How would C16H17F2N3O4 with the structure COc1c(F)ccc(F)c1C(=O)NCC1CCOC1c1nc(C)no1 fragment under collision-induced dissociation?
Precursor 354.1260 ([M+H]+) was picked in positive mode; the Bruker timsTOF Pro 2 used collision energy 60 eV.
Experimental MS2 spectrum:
171.0260/48 [C8H5F2O2+]
156.0023/100
128.0074/26
115.0357/4 [C6H5F2+]
113.0200/4 [C6H3F2+]
100.0124/5
95.0294/5 [C6H4F+]
83.0495/4 [C5H7O+]
Ion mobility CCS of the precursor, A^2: 173.9
